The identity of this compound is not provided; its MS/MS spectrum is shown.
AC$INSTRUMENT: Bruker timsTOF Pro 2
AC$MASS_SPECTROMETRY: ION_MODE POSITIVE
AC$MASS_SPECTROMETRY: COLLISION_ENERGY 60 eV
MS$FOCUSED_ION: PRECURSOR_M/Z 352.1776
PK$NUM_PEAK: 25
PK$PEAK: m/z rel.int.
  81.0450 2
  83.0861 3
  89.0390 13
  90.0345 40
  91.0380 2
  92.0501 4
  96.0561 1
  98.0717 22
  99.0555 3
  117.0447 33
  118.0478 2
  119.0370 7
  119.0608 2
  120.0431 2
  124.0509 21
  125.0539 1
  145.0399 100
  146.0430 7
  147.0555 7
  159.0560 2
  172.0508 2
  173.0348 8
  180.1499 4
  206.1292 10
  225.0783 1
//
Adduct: [M+H]+
Formula: C19H21N5O2
Smiles: Cn1nc(C2CCCCC2)cc1NC(=O)c1n[nH]c2ccccc2c1=O
